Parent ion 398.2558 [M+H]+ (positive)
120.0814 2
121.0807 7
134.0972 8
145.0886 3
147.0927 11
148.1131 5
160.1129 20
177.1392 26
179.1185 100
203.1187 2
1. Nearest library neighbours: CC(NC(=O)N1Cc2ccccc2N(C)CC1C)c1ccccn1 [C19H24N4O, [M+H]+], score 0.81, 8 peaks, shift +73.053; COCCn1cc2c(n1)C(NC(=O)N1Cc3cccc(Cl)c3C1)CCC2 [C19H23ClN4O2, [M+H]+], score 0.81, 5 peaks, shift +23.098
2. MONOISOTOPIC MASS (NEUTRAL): 397.2478
3. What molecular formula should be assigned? C22H31N5O2
4. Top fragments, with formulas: 179.1185 C10H15N2O+, 177.1392 C11H17N2+, 160.1129 C11H14N+, 147.0927 C9H11N2+, 134.0972 C9H12N+
5. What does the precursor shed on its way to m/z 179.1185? C12H17N3O
6. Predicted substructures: methoxy; aniline nitrogen; urea; benzene ring; pyrazole
7. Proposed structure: COCCn1cc2c(n1)C(NC(=O)N1Cc3ccccc3N(C)CC1C)CCC2
8. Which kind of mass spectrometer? Bruker timsTOF Pro 2
9. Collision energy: 40 eV
10. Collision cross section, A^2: 194.4
